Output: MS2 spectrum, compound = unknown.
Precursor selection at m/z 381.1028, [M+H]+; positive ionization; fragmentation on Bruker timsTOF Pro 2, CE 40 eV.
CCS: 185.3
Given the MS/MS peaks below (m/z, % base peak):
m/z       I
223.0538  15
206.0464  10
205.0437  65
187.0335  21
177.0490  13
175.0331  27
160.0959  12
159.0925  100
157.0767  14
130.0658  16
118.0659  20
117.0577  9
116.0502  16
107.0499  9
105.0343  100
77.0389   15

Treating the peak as [M+H]+ leaves a neutral of 381.1028 - 1.0073 = 380.0955 Da.
Of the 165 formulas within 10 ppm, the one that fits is C19H16N4O3S (+3.2 ppm, RDBE 14).
Going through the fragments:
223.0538 C10H11N2O2S+, loss of C9H6N2O
205.0437 C10H9N2OS+, loss of C9H8N2O2
187.0335 C10H7N2S+, loss of C9H10N2O3
175.0331 C9H7N2S+, loss of C10H10N2O3
159.0925 C10H11N2+, loss of C9H6N2O3S
157.0767 C10H9N2+, loss of C9H8N2O3S
77.0389 C6H5+, loss of C13H12N4O3S; phenyl
Assign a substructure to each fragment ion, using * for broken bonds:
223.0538 *S(=O)(=O)c1nccn1-c1ccccc1C
159.0925 *c1nccn1-c1ccccc1C
157.0767 *c1nccn1-c1ccccc1C
77.0389 *c1ccccc1
Structure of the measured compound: 3-({[1-(2-methylphenyl)-1H-imidazol-2-yl]sulfonyl}methyl)-5-phenyl-1,2,4-oxadiazole, C19H16N4O3S, Cc1ccccc1-n1ccnc1S(=O)(=O)Cc1noc(-c2ccccc2)n1.
